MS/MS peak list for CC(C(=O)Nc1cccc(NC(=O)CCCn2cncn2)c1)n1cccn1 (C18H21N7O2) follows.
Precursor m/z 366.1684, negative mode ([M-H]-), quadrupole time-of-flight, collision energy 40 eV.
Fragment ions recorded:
67.031 104
68.026 825
107.061 138
133.040 308
136.051 106
161.072 177
175.088 85
187.050 58
201.067 252
227.093 47
229.108 999
255.089 116
270.099 99
297.136 399
298.133 87
366.170 383
Collision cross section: 187.3
